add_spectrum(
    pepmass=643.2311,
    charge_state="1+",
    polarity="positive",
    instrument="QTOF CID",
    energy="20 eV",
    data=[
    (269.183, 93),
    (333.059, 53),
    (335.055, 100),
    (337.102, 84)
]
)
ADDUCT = [2M+H]+
NEUTRAL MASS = 321.1113
FORMULA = C18H15N3O3
